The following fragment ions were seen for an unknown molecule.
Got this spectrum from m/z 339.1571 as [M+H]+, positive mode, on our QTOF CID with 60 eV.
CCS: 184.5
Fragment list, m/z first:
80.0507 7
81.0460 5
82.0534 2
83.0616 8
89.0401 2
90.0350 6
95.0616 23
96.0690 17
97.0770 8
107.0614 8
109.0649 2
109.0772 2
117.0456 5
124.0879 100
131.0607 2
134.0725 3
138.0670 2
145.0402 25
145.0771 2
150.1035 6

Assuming [M+H]+, what neutral mass results? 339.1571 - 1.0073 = 338.1498 Da.
Of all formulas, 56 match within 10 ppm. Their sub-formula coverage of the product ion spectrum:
C14H19FN6O3 -1.3 ppm, 100%
C17H18N6O2 +2.1 ppm, 100%
C12H19ClN10 +4.6 ppm, 100%
C16H22N2O6 +6.0 ppm, 100%
Coverage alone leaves C17H18N6O2 and C12H19ClN10 tied. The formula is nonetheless C17H18N6O2 (+2.1 ppm, RDBE 12).
Which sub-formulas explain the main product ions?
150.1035 C8H12N3+, loss of C9H7N3O2
145.0402 C8H5N2O+, loss of C9H14N4O
124.0879 C6H10N3+, loss of C11H9N3O2
107.0614 C6H7N2+, loss of C11H12N4O2
97.0770 C5H9N2+, loss of C12H10N4O2
96.0690 C5H8N2+, loss of C12H11N4O2
95.0616 C5H7N2+, loss of C12H12N4O2
83.0616 C4H7N2+, loss of C13H12N4O2
80.0507 C5H6N+, loss of C12H13N5O2
Fragmentation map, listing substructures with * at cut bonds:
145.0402 *C(=O)c1n[nH]c2ccccc12
124.0879 *CN(*)c1cc(C)nn1C
97.0770 *c1cc(C)nn1C
96.0690 *c1cc(C)nn1C
The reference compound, Cc1cc(N2CCC(NC(=O)c3n[nH]c4ccccc34)C2=O)n(C)n1, has the formula C17H18N6O2.
